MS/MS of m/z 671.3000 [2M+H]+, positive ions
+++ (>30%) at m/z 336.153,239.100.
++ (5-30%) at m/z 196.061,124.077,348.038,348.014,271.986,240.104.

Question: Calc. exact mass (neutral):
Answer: 335.1457
Question: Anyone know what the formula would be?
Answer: C14H20F3N3O3
Question: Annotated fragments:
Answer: 336.153 C14H21F3N3O3+, 239.100 C9H14F3N2O2+
Question: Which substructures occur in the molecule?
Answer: alcohol; urea; piperidine; trifluoromethyl
Question: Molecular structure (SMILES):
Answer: Cc1noc(C)c1C(C)NC(=O)N1CCC(O)(C(F)(F)F)CC1
Question: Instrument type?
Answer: Bruker timsTOF Pro 2
Question: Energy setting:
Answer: 40 eV
Question: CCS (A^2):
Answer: 247.3
